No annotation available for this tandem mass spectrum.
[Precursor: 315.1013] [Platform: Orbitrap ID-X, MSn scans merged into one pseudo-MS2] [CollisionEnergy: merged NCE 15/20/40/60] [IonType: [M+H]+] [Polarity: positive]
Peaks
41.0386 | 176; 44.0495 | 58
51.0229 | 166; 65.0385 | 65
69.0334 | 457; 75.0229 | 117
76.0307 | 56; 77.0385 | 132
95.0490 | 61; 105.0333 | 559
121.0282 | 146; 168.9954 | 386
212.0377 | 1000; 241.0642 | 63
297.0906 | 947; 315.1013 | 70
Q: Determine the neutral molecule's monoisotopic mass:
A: 314.0936
Q: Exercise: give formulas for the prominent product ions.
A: 297.0906 C13H17N2O4S+, 212.0377 C9H10NO3S+, 105.0333 C7H5O+
Q: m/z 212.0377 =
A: C9H10NO3S+
Q: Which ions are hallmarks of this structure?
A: 105.0333 = benzoyl, 77.0385 = phenyl
Q: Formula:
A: C13H18N2O5S
Q: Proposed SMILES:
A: CC(CNC(=O)c1cccc(S(=O)(=O)N(C)C)c1)C(=O)O
